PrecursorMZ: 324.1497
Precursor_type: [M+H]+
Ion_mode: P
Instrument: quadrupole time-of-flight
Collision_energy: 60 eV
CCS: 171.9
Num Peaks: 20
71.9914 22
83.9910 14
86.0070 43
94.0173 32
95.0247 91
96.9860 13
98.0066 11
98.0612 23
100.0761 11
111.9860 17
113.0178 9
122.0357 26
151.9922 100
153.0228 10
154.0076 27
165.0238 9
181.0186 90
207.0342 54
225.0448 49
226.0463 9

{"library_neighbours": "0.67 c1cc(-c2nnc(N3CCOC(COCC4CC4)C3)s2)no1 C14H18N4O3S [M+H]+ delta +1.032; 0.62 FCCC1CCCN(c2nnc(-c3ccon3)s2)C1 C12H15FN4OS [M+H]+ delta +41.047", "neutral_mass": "323.1416", "formula": "C14H21N5O2S", "fragments": "225.0448 C8H9N4O2S+, 207.0342 C8H7N4OS+, 181.0186 C6H5N4OS+, 154.0076 C5H4N3OS+, 151.9922 C5H2N3OS+", "diagnostic_ions": "100.0761 = methylene-morpholinium", "groups": "tertiary amine, morpholine", "smiles": "CC(C)CN1CCOC(CNc2nnc(-c3ccon3)s2)C1"}
